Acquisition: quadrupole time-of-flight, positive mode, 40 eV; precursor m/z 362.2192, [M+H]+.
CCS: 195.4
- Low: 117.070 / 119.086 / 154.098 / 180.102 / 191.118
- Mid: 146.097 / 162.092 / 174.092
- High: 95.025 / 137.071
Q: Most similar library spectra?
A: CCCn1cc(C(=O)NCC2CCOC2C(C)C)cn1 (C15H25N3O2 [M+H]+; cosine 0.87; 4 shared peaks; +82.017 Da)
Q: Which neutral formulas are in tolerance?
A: C10H29ClFN9O2 (+0.7 ppm), C18H27N5O3 (+1.5 ppm), C12H29F2N5O5 (-4.9 ppm), C13H25F2N9O (-8.6 ppm), C23H27N3O (-9.7 ppm); 25 CHNOPSFCl formulas within 10 ppm
Q: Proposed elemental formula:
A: C18H27N5O3
Q: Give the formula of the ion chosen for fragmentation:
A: C18H28N5O3+
Q: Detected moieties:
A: amide, secondary amine, piperidine, pyrazole
Q: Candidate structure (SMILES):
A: CC(C)n1cc(C(=O)NCC23CC(C(N)=O)(C2)C2(CCNCC2)O3)cn1
